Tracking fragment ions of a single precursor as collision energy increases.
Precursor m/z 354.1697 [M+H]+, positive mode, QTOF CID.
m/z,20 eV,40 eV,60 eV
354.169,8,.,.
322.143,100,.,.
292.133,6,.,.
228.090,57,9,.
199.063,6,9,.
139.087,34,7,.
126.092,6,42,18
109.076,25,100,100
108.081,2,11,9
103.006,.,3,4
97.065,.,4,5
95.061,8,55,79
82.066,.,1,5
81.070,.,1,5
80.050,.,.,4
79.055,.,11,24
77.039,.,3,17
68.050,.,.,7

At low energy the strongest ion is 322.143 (C15H21ClN5O+), but at high energy 109.076 (C6H9N2+) outgrows it.
{"fragments": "322.143 C15H21ClN5O+, 228.090 C10H15ClN3O+, 139.087 C7H11N2O+, 126.092 C7H12NO+, 109.076 C6H9N2+, 108.081 C7H10N+, 95.061 C5H7N2+, 79.055 C6H7+", "formula": "C16H24ClN5O2", "smiles": "COCn1ncc(C)c1CNC1CC(Cn2cc(Cl)cn2)CC1O"}
